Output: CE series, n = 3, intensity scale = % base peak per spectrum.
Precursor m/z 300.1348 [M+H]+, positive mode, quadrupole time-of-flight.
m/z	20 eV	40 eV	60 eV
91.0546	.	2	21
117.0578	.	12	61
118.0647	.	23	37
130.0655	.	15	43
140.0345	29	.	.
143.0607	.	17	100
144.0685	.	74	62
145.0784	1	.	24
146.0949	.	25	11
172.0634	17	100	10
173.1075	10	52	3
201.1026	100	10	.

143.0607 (C9H7N2+) becomes the base peak at high energy, while 201.1026 (C12H13N2O+) holds that role at low energy.
FRAGMENTS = 201.1026 C12H13N2O+, 173.1075 C11H13N2+, 172.0634 C10H8N2O+, 145.0784 C9H9N2+, 144.0685 C9H8N2+, 143.0607 C9H7N2+, 140.0345 C6H6NO3+, 130.0655 C9H8N+
FORMULA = C16H17N3O3
SMILES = CCn1ccc2cc(NC(=O)COc3cc(C)on3)ccc21
